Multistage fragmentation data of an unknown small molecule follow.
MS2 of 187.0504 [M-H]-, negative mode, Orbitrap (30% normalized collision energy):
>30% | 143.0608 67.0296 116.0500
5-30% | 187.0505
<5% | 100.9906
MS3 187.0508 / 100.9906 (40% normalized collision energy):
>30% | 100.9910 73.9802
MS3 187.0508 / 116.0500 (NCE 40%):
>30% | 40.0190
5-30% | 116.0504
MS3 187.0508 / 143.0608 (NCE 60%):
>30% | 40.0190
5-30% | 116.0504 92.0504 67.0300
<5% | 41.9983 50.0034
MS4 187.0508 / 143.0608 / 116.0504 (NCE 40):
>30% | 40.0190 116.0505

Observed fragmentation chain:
C10H7N2O2-, minus CO2 gives C9H7N2-, minus CHN gives C8H6N-
formula	C10H8N2O2
smiles	O=C(O)c1cccc(-n2cccn2)c1
name	3-(1H-pyrazol-1-yl)benzoic acid
